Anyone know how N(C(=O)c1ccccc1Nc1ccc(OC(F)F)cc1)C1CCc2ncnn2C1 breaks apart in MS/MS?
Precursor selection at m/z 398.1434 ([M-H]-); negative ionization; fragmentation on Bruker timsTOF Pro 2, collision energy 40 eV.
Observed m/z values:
<masses>183.069 277.080 234.074 259.070 398.145 166.066 214.067 317.112 137.083 120.057 347.138 194.060 232.058 226.075 239.063 163.061</masses>
<heights>999 996 674 537 528 489 416 209 116 111 102 86 54 50 50 49</heights>
Collision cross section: 195.3
